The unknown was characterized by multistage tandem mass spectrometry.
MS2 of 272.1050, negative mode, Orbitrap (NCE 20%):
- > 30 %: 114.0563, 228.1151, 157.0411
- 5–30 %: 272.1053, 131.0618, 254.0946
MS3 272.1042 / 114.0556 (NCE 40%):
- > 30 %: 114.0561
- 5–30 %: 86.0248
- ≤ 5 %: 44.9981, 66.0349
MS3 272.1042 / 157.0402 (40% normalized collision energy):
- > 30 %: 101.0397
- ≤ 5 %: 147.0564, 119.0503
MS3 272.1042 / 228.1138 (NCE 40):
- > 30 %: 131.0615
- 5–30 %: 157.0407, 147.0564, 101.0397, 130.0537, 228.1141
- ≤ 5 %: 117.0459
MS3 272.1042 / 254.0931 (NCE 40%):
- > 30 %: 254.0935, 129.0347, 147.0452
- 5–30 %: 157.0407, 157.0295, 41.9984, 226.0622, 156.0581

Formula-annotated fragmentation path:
C14H14N3O3-, minus C9H6N2O gives C5H8NO2-
C14H14N3O3-, minus C5H9NO2 gives C9H5N2O-
C14H14N3O3-, minus CO2 gives C13H14N3O-
C14H14N3O3-, minus H2O gives C14H12N3O2-
1. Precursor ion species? [M-H]-
2. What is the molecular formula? C14H15N3O3
3. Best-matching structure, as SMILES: O=C(O)C1CCCN1C(=O)Cc1[nH]nc2ccccc12
